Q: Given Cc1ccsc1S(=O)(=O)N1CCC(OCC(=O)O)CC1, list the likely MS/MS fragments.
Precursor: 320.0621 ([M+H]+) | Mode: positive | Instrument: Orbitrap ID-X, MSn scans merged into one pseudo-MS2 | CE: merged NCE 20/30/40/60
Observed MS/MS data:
44.9794 / 28
53.0386 / 100 = C4H5+
85.0106 / 33 = C4H5S+
97.0106 / 61 = C5H5S+
113.0055 / 58
160.9725 / 83 = C5H5O2S2+
189.9992 / 47 = C6H8NO2S2+
244.0462 / 36 = C10H14NO2S2+
